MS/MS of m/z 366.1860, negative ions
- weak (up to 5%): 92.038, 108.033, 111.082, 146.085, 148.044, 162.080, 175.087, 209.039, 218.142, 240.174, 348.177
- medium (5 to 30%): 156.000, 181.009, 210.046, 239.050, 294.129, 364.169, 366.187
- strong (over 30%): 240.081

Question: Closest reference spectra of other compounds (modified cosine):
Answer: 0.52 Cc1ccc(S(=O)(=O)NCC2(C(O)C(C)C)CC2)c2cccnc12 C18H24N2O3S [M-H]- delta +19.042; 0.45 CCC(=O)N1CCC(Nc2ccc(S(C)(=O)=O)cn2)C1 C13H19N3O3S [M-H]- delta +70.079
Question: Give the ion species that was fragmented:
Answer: [M-H]-
Question: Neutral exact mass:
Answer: 367.1930
Question: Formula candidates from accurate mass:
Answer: C18H29N3O3S (+0.9 ppm), C16H26FN7S (-5.9 ppm), C17H32Cl2FN3 (-6.7 ppm), C14H31ClN5O2P (+7.9 ppm); 43 CHNOPSFCl formulas within 10 ppm
Question: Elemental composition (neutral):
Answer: C18H29N3O3S
Question: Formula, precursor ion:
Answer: C18H28N3O3S-
Question: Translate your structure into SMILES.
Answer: CC(C)C(O)C1(CNc2ccc(S(=O)(=O)N3CCCCC3)cn2)CC1
Question: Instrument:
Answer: Bruker timsTOF Pro 2
Question: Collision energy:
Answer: 40 eV
Question: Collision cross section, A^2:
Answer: 195.8
